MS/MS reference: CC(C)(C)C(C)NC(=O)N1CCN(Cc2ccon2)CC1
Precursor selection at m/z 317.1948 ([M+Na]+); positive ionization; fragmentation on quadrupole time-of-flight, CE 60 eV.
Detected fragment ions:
Minor (0-5%): [197.111 / 145.076]
Intermediate (5-30%): [226.079 / 177.121 / 93.058 [C6H7N+] / 84.069 [C4H8N2+] / 83.060 [C4H7N2+] / 82.065 [C5H8N+]]
Dominant (30-100%): [99.092 [C5H11N2+] / 70.065 [C4H8N+]]
Ion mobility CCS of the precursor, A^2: 174.7
